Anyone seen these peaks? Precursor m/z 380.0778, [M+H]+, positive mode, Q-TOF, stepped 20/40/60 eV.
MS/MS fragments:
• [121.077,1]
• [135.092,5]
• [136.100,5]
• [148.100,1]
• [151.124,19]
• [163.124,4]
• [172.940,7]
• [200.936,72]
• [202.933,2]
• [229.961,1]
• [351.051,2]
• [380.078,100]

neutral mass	379.0696
precursor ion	C17H20BrFN3O+
fragments	200.936 C7H3BrFO+; 172.940 C6H3BrF+; 136.100 C8H12N2+; 135.092 C8H11N2+
formula	C17H19BrFN3O
rdbe	9
groups	amide, benzene ring, imidazole, aryl fluoride, aryl bromide
smiles	CC(C)c1nc2c(n1C)CCN(C(=O)c1ccc(Br)cc1F)C2
